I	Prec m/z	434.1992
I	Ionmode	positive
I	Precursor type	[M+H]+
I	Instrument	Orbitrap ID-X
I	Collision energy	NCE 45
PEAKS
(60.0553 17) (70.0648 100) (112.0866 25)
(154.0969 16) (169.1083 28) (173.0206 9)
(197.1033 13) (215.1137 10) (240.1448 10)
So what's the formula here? C15H27N7O8. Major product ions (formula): 215.1137 C8H15N4O3+, 197.1033 C8H13N4O2+, 169.1083 C7H13N4O+, 154.0969 C7H12N3O+, 112.0866 C5H10N3+, 70.0648 C4H8N+, 60.0553 CH6N3+. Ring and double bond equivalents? 6. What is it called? Arg-gly-asp-ser. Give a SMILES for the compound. C(CO)(NC(=O)C(CC(=O)O)NC(=O)CNC(=O)C(N)CCCN=C(N)N)C(=O)O.
